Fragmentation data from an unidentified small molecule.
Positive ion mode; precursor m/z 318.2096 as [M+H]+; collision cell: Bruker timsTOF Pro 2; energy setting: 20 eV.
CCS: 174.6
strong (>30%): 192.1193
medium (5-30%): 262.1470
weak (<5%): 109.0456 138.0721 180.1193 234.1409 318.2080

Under [M+H]+, neutral M equals 318.2096 - 1.0073 = 317.2023 Da.
For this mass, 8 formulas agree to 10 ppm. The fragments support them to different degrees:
C16H31NO3S -0.4 ppm, 97%
C17H24FN5 +2.4 ppm, 100%
C16H29ClFN3 -3.4 ppm, 8%
C12H27N7OS +8.0 ppm, 96%
The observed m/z 109.0456 matches C7H6F+, which is contained in C17H24FN5 and absent from C16H31NO3S.
The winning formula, C17H24FN5, shows a +2.4 ppm deviation and RDBE 8.
The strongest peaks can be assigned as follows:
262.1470 C13H17FN5+, loss of butene (C4H8)
192.1193 C12H15FN+, loss of C5H10N4
The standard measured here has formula C17H24FN5 and structure CC(C)(C)n1nnnc1CN(Cc1cccc(F)c1)C1CCC1.
